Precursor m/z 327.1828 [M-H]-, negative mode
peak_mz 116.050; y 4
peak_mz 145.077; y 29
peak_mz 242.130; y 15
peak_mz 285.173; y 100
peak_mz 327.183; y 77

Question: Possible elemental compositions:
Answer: C18H24N4O2 (+0.5 ppm), C10H28N6O4S (+2.4 ppm), C13H30FN2O4P (-8.1 ppm), C14H30ClFN2O3 (-8.6 ppm), C10H25FN6O5 (+9.2 ppm); 30 CHNOPSFCl formulas within 10 ppm
Question: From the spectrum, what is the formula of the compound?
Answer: C18H24N4O2
Question: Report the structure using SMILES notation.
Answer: CC(=O)N1CCC(C)(C(=O)NCc2nc3cccc(C)c3n2C)C1
Question: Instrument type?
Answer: Bruker timsTOF Pro 2
Question: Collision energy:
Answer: 20/40/60 eV combined
Question: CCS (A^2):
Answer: 185.3
